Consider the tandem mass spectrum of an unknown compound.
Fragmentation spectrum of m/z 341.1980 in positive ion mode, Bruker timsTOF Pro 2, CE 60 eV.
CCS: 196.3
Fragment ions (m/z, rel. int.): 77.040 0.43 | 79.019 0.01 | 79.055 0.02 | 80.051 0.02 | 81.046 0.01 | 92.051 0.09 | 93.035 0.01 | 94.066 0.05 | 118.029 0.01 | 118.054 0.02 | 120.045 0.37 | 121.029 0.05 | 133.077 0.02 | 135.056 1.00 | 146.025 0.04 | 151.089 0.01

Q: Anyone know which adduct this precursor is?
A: [M+H]+
Q: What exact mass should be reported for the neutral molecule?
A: 340.1899
Q: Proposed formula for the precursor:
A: C19H25N4O2+
Q: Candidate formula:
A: C19H24N4O2
Q: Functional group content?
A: amide, benzene ring, pyrazole
Q: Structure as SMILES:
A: CNC(=O)c1ccc(NC(=O)c2cc(C3CC3)n(C(C)(C)C)n2)cc1
